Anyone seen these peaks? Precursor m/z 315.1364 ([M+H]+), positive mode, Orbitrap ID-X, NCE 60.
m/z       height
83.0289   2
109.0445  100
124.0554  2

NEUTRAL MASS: 314.1291
PRECURSOR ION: C15H16FN6O+
FRAGMENTS: 109.0445 C7H6F+
DIAGNOSTIC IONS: 109.0445 = fluorobenzyl
FORMULA: C15H15FN6O
RDBE: 11
GROUPS: benzene ring, morpholine, pyrimidine, aryl fluoride
SMILES: Fc1ccc(Cn2nnc3c(N4CCOCC4)ncnc32)cc1
